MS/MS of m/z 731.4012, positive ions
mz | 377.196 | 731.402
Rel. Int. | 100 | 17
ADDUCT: [2M+Na]+
FORMULA: C20H26N4O2
FRAGMENTS: 377.196 C20H26N4NaO2+
INSTRUMENT: Bruker timsTOF Pro 2
COLLISION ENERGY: 20 eV
CCS: 277.9
